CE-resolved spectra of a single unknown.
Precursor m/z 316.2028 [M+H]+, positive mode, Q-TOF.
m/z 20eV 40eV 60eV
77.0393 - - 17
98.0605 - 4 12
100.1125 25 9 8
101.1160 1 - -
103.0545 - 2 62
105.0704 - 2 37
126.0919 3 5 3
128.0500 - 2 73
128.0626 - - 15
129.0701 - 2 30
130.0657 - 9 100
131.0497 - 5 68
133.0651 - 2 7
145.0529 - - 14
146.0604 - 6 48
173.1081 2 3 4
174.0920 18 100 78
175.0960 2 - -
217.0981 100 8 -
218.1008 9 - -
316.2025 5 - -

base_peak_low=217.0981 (C12H13N2O2+); base_peak_high=130.0657 (C9H8N+)
1. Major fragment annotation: 217.0981 C12H13N2O2+; 174.0920 C11H12NO+; 146.0604 C9H8NO+; 145.0529 C9H7NO+; 131.0497 C9H7O+; 130.0657 C9H8N+; 129.0701 C10H9+; 128.0626 C10H8+
2. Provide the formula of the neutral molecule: C18H25N3O2
3. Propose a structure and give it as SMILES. C=C(C)CN(CC)C(=O)NCCN1CCc2ccccc2C1=O
